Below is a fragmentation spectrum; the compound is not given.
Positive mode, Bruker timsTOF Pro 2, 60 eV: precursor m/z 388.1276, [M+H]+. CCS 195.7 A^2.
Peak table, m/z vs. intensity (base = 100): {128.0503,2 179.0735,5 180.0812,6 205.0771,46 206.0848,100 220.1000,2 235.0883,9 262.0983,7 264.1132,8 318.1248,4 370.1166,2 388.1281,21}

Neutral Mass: 387.1195
Precursor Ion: C20H17F3N3O2+
Formula: C20H16F3N3O2
Smiles: O=C(c1cc(-c2ccncc2)nc2ccccc12)N1CCC(O)(C(F)(F)F)C1
